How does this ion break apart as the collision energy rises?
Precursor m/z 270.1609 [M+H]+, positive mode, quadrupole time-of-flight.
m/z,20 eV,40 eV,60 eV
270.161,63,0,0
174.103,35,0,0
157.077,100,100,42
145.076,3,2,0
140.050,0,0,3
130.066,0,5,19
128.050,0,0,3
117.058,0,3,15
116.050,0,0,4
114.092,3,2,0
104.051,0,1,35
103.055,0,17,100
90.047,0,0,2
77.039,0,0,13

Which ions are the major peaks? 174.103 C10H12N3+; 157.077 C10H9N2+; 77.039 C6H5+. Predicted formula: C16H19N3O. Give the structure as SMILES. c1(-c2ccccc2)cnc(CNC(=O)C2CCCC2)[nH]1.
